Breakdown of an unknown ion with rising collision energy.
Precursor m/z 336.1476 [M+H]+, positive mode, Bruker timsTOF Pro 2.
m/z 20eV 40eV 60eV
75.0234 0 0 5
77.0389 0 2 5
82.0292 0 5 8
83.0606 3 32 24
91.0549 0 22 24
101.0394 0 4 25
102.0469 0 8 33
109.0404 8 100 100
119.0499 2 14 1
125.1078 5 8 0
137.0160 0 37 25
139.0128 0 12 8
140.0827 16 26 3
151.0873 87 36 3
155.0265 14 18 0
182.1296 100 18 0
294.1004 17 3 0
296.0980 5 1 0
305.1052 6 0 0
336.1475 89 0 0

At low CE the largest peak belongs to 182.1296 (C9H16N3O+); by high CE, 109.0404 (C5H5N2O+) is largest.
fragments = 294.1004 C14H17ClN3O2+, 182.1296 C9H16N3O+, 155.0265 C8H8ClO+, 151.0873 C8H11N2O+, 140.0827 C6H10N3O+, 137.0160 C8H6Cl+, 119.0499 C8H7O+, 109.0404 C5H5N2O+
formula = C17H22ClN3O2
smiles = Cc1nn(C(C)C)cc1C(=O)N(C)C(CO)c1ccc(Cl)cc1
